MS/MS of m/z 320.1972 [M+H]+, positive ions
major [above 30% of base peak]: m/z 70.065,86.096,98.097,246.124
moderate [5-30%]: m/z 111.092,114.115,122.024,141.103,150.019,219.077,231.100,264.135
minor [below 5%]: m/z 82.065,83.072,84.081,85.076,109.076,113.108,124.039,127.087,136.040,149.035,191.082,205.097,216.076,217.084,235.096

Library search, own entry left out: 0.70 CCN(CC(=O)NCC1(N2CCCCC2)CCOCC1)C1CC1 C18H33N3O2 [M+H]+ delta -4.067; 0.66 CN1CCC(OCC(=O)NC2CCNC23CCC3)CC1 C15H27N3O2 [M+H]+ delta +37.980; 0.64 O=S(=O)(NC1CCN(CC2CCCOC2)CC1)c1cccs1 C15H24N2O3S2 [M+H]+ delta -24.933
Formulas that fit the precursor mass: C17H25N3O3 (+1.0 ppm), C10H25N9OS (-1.1 ppm), C12H26ClN7O (+3.7 ppm), C15H24F3N3O (+8.7 ppm), C13H21N9O (+9.5 ppm); 16 CHNOPSFCl formulas within 10 ppm
State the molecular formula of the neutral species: C17H25N3O3
Fragmentation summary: 264.135 C13H18N3O3+; 246.124 C13H16N3O2+; 98.097 C6H12N+; 86.096 C5H12N+; 70.065 C4H8N+
Elucidated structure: CN(C)C1(CNC(=O)c2ccc(C(=O)OC(C)(C)C)cn2)CC1
Which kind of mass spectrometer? Bruker timsTOF Pro 2
Which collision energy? 40 eV
CCS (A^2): 188.2
